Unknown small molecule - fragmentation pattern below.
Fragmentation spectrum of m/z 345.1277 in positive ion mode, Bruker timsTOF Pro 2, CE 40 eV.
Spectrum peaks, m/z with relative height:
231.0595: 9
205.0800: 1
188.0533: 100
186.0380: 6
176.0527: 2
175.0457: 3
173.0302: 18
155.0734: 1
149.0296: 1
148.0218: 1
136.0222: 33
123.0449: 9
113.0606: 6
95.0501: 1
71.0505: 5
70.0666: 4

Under [M+H]+, neutral M equals 345.1277 - 1.0073 = 344.1204 Da.
Formula: C18H20N2O3S, +2.8 ppm, RDBE 10 (one of 82 candidates at 10 ppm).
Fragments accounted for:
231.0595 C12H11N2OS+, loss of C6H10O2
188.0533 C11H10NS+, loss of C7H11NO3
173.0302 C10H7NS+, loss of C8H14NO3
136.0222 C7H6NS+, loss of C11H15NO3
123.0449 C7H7O2+, loss of C11H14N2OS
Putative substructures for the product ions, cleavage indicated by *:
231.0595 *C(=O)N1CCCC1c1nc2ccccc2s1
188.0533 *CCCC(*)c1nc2ccccc2s1
173.0302 *CCC(*)c1nc2ccccc2s1
136.0222 *c1nc2ccccc2s1
Correct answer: O=C(O)CC1(CC(=O)N2CCCC2c2nc3ccccc3s2)CC1 with formula C18H20N2O3S
